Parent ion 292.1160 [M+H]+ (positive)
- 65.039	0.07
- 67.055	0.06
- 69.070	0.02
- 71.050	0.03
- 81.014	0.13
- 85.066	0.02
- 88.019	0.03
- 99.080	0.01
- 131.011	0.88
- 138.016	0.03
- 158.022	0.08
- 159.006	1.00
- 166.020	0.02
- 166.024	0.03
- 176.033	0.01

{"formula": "C13H16F3NO3", "rdbe": "5", "smiles": "COCC(C)(CCO)NC(=O)c1cc(F)c(F)cc1F", "instrument": "Bruker timsTOF Pro 2", "collision_energy": "60 eV", "ccs": "157.6"}
